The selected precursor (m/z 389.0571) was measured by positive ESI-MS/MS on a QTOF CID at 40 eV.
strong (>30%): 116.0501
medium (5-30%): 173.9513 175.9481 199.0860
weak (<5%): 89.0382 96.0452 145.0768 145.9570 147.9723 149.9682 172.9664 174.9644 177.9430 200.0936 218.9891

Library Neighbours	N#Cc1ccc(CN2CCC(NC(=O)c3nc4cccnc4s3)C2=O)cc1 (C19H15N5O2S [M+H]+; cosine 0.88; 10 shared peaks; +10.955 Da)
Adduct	[M+H]+
Formula	C18H14Cl2N4O2
Groups	amide; lactam; nitrile; benzene ring; pyridine; aryl chloride
Smiles	N#Cc1ccc(CN2CCC(NC(=O)c3c(Cl)cncc3Cl)C2=O)cc1
